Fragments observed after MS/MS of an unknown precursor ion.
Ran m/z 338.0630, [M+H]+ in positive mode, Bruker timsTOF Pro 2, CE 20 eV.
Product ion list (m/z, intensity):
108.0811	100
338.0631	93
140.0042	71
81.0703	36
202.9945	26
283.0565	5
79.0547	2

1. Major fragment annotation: 283.0565 C12H15N2O2S2+, 202.9945 C6H7N2O2S2+, 108.0811 C7H10N+, 81.0703 C6H9+
2. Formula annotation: C14H15N3O3S2
3. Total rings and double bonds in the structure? 9
4. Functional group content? nitrile, thiophene
5. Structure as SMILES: CS(=O)(=O)c1sccc1-c1noc(C2(C#N)CCCCC2)n1
